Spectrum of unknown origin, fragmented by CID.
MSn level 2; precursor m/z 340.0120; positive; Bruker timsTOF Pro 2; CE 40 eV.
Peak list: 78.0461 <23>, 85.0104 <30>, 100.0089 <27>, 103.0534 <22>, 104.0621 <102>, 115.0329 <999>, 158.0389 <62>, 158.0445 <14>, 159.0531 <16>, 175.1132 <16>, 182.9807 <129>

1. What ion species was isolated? [M+H]+
2. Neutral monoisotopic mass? 339.0041
3. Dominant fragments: 182.9807 C8H8Br+; 158.0389 C5H8N3OS+; 115.0329 C4H7N2S+; 104.0621 C8H8+
4. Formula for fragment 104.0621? C8H8+
5. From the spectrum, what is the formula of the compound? C13H14BrN3OS
6. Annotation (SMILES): CCc1nnsc1C(=O)NC(C)c1ccc(Br)cc1
